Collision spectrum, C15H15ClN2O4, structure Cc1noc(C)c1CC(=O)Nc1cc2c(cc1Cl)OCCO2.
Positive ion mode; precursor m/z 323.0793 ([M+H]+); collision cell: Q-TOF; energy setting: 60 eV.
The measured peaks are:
(93.0577,25) C6H7N+; (102.0343,42) C7H4N+; (113.9744,29); (129.0106,43) C6H6ClO+; (130.9905,62)
(139.9908,38) C6H3ClNO+; (149.0473,48); (158.0009,80) C6H5ClNO2+; (184.0169,100) C8H7ClNO2+
CCS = 176.2
